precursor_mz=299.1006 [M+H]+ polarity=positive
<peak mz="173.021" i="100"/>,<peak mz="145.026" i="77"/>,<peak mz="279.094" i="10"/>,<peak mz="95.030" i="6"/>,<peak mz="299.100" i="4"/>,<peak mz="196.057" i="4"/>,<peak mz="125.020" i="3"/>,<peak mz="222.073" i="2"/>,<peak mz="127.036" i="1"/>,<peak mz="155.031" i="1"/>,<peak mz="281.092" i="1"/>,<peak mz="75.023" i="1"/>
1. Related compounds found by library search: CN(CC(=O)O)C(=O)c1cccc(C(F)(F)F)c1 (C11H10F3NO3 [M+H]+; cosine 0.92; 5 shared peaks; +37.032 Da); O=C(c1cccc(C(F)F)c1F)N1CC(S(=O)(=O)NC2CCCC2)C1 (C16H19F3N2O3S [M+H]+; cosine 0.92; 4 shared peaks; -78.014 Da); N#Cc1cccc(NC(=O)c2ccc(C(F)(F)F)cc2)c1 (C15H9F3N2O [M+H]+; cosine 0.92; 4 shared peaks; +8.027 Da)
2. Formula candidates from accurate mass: C14H13F3N2O2 (+1.4 ppm), C10H23N2O2PS2 (-1.8 ppm), C12H10N8O2 (+2.2 ppm), C11H15ClN6O2 (-4.0 ppm); 45 CHNOPSFCl formulas within 10 ppm
3. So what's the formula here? C14H13F3N2O2
4. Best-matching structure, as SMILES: c1(C(=O)N(C)c2c(C)noc2C)ccccc1C(F)(F)F
5. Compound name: N-(3,5-dimethyl-1,2-oxazol-4-yl)-N-methyl-2-(trifluoromethyl)benzamide
6. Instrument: Bruker timsTOF Pro 2
7. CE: 20/40/60 eV combined
8. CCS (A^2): 160.3
